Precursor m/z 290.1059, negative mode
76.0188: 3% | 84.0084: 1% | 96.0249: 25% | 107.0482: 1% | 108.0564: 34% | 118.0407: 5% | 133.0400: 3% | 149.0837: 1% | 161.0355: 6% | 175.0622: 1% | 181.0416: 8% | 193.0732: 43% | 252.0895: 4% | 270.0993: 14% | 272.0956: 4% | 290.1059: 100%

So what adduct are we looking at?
[M-H]-
Best-fit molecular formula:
C13H14FN5O2
Write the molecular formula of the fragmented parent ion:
C13H13FN5O2-
Exercise: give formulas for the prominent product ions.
272.0956 C13H11FN5O-, 270.0993 C13H12N5O2-, 193.0732 C8H9N4O2-, 181.0416 C8H6FN2O2-, 161.0355 C8H5N2O2-, 118.0407 C6H4N3-, 108.0564 C5H6N3-, 96.0249 C5H3FN-
Best-matching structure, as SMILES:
O=C(NCC1CCC(c2ncn[nH]2)O1)c1ccncc1F
Which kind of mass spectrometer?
Bruker timsTOF Pro 2
Energy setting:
20/40/60 eV combined
Collision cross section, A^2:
162.4
